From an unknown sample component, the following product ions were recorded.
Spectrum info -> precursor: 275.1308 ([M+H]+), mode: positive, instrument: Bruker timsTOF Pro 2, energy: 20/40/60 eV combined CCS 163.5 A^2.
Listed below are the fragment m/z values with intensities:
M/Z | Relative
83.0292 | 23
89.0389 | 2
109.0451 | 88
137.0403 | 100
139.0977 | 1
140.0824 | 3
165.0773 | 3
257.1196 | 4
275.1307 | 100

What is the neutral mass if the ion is [M+H]+? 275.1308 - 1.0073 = 274.1235 Da.
Taking C14H15FN4O from the 21 candidates at 10 ppm (+1.9 ppm error, RDBE 9).
Fragments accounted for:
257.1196 C14H14FN4+, loss of water (H2O)
165.0773 C7H9N4O+, loss of C7H7F
137.0403 C8H6FO+, loss of C6H10N4
109.0451 C7H6F+, loss of C7H10N4O; fluorobenzyl
Cleaved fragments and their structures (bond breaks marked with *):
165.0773 *C(=O)Nc1nnc2n1CCCC2
137.0403 *C(=O)c1ccc(C)c(F)c1
109.0451 *c1ccc(C)c(F)c1
Compound: Cc1ccc(C(=O)Nc2nnc3n2CCCC3)cc1F; Formula: C14H15FN4O
